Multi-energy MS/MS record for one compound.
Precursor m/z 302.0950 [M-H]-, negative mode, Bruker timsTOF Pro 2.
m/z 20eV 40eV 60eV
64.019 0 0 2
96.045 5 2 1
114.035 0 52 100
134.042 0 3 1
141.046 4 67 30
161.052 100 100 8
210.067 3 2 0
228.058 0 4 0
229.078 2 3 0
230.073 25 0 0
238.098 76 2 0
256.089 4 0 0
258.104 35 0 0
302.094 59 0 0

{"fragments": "258.104 C14H13FN3O-, 238.098 C14H12N3O-, 230.073 C12H9FN3O-, 161.052 C9H6FN2-, 141.046 C9H5N2-", "formula": "C15H14FN3O3", "smiles": "O=C(O)C1CCCN1C(=O)c1ccc(-n2cccn2)c(F)c1"}
